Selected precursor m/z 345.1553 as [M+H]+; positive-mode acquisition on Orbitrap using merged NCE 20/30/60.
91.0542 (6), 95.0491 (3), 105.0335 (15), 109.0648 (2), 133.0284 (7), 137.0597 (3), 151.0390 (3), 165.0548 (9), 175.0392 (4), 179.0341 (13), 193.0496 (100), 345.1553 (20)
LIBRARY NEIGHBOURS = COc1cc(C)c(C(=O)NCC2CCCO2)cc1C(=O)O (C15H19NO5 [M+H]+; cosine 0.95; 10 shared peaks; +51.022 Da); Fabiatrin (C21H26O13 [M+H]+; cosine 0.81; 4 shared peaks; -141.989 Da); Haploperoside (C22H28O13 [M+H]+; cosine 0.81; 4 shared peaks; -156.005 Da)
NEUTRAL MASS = 344.1485
CANDIDATE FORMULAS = C17H28O3S2 (+0.1 ppm), C17H20N4O4 (-1.3 ppm), C12H20F4N4O3 (+2.5 ppm), C11H26Cl2N6O2 (-4.1 ppm); 31 CHNOPSFCl formulas within 5 ppm
FORMULA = C17H20N4O4
SMILES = COc1cc(C)c(C(=O)N2CCCC2c2nncn2C)cc1C(=O)O
